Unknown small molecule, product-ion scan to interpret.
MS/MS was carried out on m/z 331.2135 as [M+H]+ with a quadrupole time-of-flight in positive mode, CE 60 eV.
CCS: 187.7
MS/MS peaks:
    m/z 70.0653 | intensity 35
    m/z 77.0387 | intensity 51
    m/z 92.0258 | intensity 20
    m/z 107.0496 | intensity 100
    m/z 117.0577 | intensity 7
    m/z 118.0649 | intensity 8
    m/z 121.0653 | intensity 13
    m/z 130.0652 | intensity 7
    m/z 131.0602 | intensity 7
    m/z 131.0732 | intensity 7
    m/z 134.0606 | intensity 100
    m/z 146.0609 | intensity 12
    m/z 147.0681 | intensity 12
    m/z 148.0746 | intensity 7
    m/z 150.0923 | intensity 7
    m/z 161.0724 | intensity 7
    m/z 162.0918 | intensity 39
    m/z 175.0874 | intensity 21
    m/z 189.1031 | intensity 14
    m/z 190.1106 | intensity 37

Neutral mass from [M+H]+: 331.2135 - 1.0073 = 330.2062 Da.
Formula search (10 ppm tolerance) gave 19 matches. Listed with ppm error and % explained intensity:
C18H26N4O2 +2.0 ppm, 100%
C13H27ClN8 +4.6 ppm, 92%
C11H23FN10O +6.6 ppm, 87%
C18H26N4O2 was retained as the molecular formula: +2.0 ppm, RDBE 8, best fragment agreement.
Working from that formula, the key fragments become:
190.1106 C11H14N2O+, loss of C7H13N2O
162.0918 C10H12NO+, loss of C8H15N3O
134.0606 C8H8NO+, loss of C10H19N3O
107.0496 C7H7O+, loss of C11H20N4O
77.0387 C6H5+, loss of C12H22N4O2; phenyl
Give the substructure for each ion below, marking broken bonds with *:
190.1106 *N1CCN(c2cccc(OC)c2)CC1
107.0496 *c1cccc(OC)c1
77.0387 *c1cccc(*)c1
Match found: C18H26N4O2 / COc1cccc(N2CCN(Cc3noc(CC(C)C)n3)CC2)c1
